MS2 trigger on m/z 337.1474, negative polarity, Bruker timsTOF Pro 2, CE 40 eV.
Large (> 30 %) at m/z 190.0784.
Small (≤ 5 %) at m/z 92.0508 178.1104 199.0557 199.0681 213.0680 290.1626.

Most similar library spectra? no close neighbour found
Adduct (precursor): [M-H]-
Uncharged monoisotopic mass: 338.1543
Elemental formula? C19H19FN4O
Best-matching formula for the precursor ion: C19H18FN4O-
Resolved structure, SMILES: Cn1cnc(-c2ccc(F)cc2)c1NC(=O)CCCc1ccccn1
